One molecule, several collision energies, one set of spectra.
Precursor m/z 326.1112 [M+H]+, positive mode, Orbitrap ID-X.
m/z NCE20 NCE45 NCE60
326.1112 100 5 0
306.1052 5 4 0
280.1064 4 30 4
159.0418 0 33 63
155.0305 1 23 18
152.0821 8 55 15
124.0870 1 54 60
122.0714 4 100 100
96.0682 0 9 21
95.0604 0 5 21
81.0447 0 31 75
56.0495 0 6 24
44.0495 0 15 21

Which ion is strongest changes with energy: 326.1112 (C15H15F3N3O2+) at the low end, 122.0714 (C6H8N3+) at the high end.
- What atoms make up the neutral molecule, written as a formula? C15H14F3N3O2
- SMILES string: O=C(C(O)c1cccc(C(F)(F)F)c1)N1CCn2ccnc2C1
